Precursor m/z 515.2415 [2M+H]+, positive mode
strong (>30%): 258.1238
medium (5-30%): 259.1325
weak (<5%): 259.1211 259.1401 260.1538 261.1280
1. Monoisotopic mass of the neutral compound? 257.1164
2. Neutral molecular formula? C14H15N3O2
3. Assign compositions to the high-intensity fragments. 258.1238 C14H16N3O2+
4. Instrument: Bruker timsTOF Pro 2
5. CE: 20 eV
6. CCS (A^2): 221.2
